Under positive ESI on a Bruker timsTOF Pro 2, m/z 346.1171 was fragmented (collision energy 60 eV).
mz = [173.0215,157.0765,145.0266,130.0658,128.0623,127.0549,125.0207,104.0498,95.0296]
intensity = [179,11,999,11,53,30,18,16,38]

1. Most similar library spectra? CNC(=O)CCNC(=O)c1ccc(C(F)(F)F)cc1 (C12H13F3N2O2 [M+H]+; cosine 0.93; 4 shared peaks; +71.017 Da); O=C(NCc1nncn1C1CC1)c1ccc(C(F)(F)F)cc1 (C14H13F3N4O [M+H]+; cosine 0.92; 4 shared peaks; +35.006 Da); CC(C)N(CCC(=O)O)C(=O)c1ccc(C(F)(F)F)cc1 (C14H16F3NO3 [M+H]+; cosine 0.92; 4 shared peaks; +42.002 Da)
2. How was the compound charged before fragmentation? [M+H]+
3. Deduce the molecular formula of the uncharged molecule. C18H14F3N3O
4. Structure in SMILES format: c1ccccc1-c1[nH]nc(C)c1NC(=O)c1cccc(C(F)(F)F)c1
